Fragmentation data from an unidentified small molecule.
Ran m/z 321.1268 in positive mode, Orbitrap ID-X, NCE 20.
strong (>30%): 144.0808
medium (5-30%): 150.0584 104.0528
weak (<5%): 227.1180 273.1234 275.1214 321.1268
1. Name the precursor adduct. [M+H]+
2. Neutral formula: C16H20N2O3S
3. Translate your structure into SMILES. c12ccccc1[nH]c(C)c2CC(=O)NC(CCSC)C(=O)O
